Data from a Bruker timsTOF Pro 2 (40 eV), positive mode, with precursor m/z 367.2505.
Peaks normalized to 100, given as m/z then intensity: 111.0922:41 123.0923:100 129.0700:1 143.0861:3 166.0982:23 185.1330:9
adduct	[M+H]+
neutral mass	366.2420
precursor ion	C22H31N4O+
fragments	185.1330 C14H17+; 166.0982 C8H12N3O+; 123.0923 C7H11N2+; 111.0922 C6H11N2+
formula	C22H30N4O
rdbe	10
groups	urea, benzene ring, pyrazole
smiles	Cc1nn(C)c(C)c1CNC(=O)NC1CC2CCC(C)(C)c3cccc1c32
